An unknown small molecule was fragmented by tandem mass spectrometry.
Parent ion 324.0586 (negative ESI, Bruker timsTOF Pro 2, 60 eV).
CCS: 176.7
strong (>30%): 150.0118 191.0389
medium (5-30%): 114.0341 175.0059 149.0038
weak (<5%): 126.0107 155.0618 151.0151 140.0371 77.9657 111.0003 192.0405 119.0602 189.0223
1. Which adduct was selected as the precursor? [M-H]-
2. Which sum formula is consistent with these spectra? C14H16ClN3O2S
3. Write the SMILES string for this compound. Cc1c(S(=O)(=O)NC2(C)CC2)cnn1-c1ccc(Cl)cc1
4. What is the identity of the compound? 1-(4-chlorophenyl)-5-methyl-N-(1-methylcyclopropyl)-1H-pyrazole-4-sulfonamide
